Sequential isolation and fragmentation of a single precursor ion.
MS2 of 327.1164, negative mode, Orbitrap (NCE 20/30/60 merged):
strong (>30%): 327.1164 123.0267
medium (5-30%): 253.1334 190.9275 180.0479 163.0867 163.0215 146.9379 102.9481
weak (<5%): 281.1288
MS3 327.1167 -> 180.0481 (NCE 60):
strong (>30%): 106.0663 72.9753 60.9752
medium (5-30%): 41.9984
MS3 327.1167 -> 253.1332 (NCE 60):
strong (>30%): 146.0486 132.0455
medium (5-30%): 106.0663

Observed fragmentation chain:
C18H19N2O2S- -(C9H9NO)-> C9H10NOS-
1. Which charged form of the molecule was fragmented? [M-H]-
2. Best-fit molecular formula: C18H20N2O2S
3. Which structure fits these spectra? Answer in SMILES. COc1cc(C=NNC(=O)CSc2ccccc2C)ccc1C
